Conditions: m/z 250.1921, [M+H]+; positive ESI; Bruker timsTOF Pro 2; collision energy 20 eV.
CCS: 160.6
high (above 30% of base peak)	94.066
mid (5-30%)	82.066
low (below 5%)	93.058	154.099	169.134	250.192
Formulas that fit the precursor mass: C14H23N3O (+2.9 ppm), C12H28NO2P (-3.8 ppm), C7H20FN9 (+9.0 ppm); 5 CHNOPSFCl formulas within 10 ppm. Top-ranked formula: C14H23N3O. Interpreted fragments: 94.066 C6H8N+; 82.066 C5H8N+. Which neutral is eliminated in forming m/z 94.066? C8H16N2O. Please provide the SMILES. Cn1ccc(CNC(=O)NC2(C)CCCCC2)c1.
